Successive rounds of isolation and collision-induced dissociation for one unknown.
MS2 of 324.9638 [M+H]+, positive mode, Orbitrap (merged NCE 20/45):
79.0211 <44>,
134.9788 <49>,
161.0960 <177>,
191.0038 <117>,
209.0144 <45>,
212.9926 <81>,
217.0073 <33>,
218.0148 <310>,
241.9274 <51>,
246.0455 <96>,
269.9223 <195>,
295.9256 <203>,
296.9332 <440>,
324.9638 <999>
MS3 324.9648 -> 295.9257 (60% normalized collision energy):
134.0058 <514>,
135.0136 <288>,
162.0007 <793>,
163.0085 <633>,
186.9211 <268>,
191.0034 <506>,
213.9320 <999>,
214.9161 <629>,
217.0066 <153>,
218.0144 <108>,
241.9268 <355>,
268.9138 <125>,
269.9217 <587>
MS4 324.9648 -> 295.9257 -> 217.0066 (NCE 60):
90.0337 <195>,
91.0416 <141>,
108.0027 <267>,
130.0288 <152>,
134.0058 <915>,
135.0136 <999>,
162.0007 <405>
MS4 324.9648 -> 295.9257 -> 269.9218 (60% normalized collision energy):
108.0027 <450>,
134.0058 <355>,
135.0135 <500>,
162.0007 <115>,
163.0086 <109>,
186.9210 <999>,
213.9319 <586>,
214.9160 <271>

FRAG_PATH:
C12H10BrN2O2S+ -(C2H5)-> C10H5BrN2O2S+ -(Br)-> C10H5N2O2S+
C12H10BrN2O2S+ -(C2H5)-> C10H5BrN2O2S+ -(CN)-> C9H5BrNO2S+
Deduce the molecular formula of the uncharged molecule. C12H9BrN2O2S. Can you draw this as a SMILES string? CCOc1c(Br)ccc2c1sc1nc[nH]c(=O)c12. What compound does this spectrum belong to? 7-bromo-8-ethoxy[1]benzothieno[2,3-d]pyrimidin-4(3H)-one.
